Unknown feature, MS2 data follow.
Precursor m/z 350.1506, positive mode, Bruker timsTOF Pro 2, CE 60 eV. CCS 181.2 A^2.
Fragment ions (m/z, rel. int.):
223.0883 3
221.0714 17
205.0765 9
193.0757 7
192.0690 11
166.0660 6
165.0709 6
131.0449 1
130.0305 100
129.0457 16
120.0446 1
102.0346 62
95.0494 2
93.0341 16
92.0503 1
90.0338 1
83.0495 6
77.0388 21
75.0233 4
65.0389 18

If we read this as [M+H]+, the neutral should be 350.1506 - 1.0073 = 349.1433 Da.
We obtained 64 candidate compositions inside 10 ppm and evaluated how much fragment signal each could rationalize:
C13H19N9OS 0.0 ppm, 94%
C20H19N3O3 +2.0 ppm, 100%
C14H20N7O2P +4.9 ppm, 95%
C20H19N3O3 accounts for the largest share of fragment intensity and is selected (+2.0 ppm, RDBE 13).
Main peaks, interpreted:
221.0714 C14H9N2O+, loss of C6H11NO2
192.0690 C13H8N2+, loss of C7H12NO3
130.0305 C8H4NO+, loss of C12H16N2O2
129.0457 C8H5N2+, loss of C12H15NO3
93.0341 C6H5O+, loss of C14H15N3O2
77.0388 C6H5+, loss of C14H15N3O3; phenyl
65.0389 C5H5+, loss of C15H15N3O3
Substructures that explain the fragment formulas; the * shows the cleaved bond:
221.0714 *c1nn(-c2ccccc2)c(=O)c2ccccc12
77.0388 *c1ccccc1
The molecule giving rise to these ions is O=C(NCC1CCOC1)c1nn(-c2ccccc2)c(=O)c2ccccc12 (C20H19N3O3).
